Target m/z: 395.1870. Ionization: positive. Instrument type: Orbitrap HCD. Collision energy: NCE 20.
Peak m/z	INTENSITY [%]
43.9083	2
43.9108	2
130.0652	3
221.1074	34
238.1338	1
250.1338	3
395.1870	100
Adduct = [M+H]+
Formula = C25H22N4O
Precursor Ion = C25H23N4O+
Fragments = 221.1074 C15H13N2+; 130.0652 C9H8N+
Rdbe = 17
Smiles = O=C(Cn1ccc2ccccc21)NC(Cc1ccccc1)c1nc2ccccc2[nH]1
